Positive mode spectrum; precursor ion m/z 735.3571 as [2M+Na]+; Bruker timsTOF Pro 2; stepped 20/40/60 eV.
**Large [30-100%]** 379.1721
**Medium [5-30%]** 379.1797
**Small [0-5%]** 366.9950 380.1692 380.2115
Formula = C19H24N4O3
